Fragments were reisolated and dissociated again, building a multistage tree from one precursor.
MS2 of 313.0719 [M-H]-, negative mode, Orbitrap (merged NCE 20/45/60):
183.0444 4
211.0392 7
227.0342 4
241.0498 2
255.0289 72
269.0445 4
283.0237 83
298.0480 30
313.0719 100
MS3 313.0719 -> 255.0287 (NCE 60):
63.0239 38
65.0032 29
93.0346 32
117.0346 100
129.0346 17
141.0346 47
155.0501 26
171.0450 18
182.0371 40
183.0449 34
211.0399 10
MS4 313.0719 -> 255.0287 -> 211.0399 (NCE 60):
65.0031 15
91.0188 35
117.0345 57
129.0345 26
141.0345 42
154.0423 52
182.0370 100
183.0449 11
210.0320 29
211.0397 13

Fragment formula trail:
C17H13O6- -(C3H6O)-> C14H7O5- -(CO2)-> C13H7O3-
{"formula": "C17H14O6", "name": "Ermanin", "smiles": "COc1ccc(-c2oc3cc(O)cc(O)c3c(=O)c2OC)cc1", "reported_from": "Tanacetum microphyllum, Agnorhiza bolanderi, Zingiber zerumbet, among others"}
